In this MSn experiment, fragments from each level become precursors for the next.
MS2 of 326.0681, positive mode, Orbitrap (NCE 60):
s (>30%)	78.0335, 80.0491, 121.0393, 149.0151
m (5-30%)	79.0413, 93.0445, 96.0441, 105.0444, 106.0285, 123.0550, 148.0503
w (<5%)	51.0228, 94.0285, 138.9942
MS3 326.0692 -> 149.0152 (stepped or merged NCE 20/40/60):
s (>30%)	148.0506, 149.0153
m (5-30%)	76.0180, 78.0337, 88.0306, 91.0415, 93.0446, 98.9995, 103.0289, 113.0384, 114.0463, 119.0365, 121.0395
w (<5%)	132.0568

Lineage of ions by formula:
C17H13ClN3O2+ -(C8H7N3O2)-> C9H6Cl+
How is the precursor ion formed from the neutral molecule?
[M+H]+
Deduce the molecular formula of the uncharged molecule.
C17H12ClN3O2
Assigned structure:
O=C(NN=Cc1ccc(-c2ccc(Cl)cc2)o1)c1cccnc1
